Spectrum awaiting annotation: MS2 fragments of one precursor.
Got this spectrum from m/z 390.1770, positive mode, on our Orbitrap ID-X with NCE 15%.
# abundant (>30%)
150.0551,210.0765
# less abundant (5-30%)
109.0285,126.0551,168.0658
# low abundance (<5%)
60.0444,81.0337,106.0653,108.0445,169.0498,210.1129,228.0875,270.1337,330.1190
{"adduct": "[M+H]+", "neutral_mass": "389.1686", "precursor_ion": "C17H28NO9+", "fragments": "330.1190 C14H20NO8+; 210.1129 C11H16NO3+; 210.0765 C10H12NO4+; 168.0658 C8H10NO3+; 150.0551 C8H8NO2+; 126.0551 C6H8NO2+; 109.0285 C6H5O2+; 106.0653 C7H8N+", "formula": "C17H27NO9", "rdbe": "5", "class": "Carbohydrates and carbohydrate conjugates", "groups": "ester, amide", "smiles": "CC(=O)NC1C(OC(C)C)OC(COC(C)=O)C(OC(C)=O)C1OC(C)=O"}
